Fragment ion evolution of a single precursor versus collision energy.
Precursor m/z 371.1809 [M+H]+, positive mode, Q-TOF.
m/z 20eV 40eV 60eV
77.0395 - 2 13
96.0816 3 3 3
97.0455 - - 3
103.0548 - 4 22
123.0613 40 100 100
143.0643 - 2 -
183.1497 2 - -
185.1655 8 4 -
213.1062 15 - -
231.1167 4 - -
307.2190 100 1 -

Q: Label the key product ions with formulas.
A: 123.0613 C8H8F+
Q: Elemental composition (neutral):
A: C18H27FN2O3S
Q: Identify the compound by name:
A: N-({1-[(2-fluoro-4-methylphenyl)methanesulfonyl]piperidin-3-yl}methyl)-2-methylpropanamide
Q: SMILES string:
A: Cc1ccc(CS(=O)(=O)N2CCCC(CNC(=O)C(C)C)C2)c(F)c1
